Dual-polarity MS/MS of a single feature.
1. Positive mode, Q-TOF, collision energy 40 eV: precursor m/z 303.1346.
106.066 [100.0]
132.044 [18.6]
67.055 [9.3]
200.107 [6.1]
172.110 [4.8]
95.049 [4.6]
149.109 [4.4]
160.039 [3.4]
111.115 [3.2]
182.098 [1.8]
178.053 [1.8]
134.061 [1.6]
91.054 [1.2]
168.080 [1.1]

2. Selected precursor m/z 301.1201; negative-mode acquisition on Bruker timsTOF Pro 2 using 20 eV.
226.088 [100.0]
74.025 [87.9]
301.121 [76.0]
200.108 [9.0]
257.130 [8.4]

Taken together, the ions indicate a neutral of 302.1273 from 303.1346 as [M+H]+; 302.1274 from 301.1201 as [M-H]-.
Composition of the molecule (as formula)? C16H18N2O4
Annotate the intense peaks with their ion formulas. from the [M+H]+ precursor, 200.107 C13H14NO+, 132.044 C8H6NO+, 106.066 C7H8N+, 95.049 C6H7O+, 67.055 C5H7+
Molecular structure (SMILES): O=C(O)CNC(=O)Cc1ccc(NC(=O)C2CC=CC2)cc1
